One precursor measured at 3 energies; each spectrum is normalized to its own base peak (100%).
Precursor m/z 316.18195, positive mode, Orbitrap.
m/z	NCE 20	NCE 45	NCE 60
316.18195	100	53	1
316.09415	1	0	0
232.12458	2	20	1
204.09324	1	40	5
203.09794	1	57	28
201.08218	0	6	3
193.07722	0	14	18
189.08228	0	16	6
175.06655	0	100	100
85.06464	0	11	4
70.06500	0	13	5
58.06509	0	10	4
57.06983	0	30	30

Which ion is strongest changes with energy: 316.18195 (C18H23FN3O+) at the low end, 175.06655 (C10H8FN2+) at the high end.
- Adduct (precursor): [M+H]+
- Fragment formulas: 232.12458 C13H15FN3+, 204.09324 C11H11FN3+, 203.09794 C12H12FN2+, 189.08228 C11H10FN2+, 175.06655 C10H8FN2+, 85.06464 C5H9O+, 70.06500 C4H8N+, 57.06983 C4H9+
- Proposed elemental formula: C18H22FN3O
- Deduced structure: C1c2cc(-c3ccc(F)cc3)nn2CCCN1C(=O)CCCC
- Identify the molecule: 1-[2-(4-FLUOROPHENYL)-4H,5H,6H,7H,8H-PYRAZOLO[1,5-A][1,4]DIAZEPIN-5-YL]PENTAN-1-ONE
